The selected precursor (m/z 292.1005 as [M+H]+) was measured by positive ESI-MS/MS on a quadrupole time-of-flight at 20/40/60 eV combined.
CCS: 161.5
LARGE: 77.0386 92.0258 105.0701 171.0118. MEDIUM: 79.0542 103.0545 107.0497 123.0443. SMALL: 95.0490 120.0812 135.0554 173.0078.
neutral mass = 291.0929
precursor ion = C15H18NO3S+
fragments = 171.0118 C7H7O3S+; 105.0701 C8H9+; 77.0386 C6H5+
diagnostic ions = 77.0386 = phenyl
formula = C15H17NO3S
rdbe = 8
groups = methoxy, sulfonamide, benzene ring
smiles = COc1ccc(S(=O)(=O)NCCc2ccccc2)cc1
